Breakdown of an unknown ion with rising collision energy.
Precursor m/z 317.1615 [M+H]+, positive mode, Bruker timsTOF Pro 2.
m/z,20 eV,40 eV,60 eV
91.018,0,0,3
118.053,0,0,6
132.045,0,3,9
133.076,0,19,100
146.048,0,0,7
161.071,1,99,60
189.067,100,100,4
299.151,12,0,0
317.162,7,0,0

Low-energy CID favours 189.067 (C10H9N2O2+), whereas high-energy CID favours 133.076 (C8H9N2+).
1. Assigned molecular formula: C16H20N4O3
2. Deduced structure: CN(C)c1nc2cc(C(=O)NCCC3CCC(=O)N3)ccc2o1
3. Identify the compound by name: 2-(dimethylamino)-N-[2-(5-oxopyrrolidin-2-yl)ethyl]-1,3-benzoxazole-5-carboxamide
